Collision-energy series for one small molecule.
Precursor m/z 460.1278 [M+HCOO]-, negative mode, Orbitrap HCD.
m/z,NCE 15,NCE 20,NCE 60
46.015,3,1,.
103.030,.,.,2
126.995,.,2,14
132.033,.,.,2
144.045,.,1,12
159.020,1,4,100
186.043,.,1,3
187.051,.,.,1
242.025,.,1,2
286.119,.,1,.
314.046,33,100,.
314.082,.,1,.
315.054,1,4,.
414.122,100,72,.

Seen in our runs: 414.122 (C21H21ClN3O4-) tops the low-energy scan, 159.020 (C8H3N2O2-) tops the high-energy scan.
Formula: C21H22ClN3O4
Smiles: C(=O)(Nc1ccc2onc(CN3CCOCC3)c2c1)C(C)Oc1ccccc1Cl
